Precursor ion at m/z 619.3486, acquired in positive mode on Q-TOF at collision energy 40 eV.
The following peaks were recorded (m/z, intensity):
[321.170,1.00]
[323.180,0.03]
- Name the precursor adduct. [2M+Na]+
- Which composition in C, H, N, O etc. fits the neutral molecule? C17H22N4O
- Precursor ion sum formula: C34H44N8NaO2+
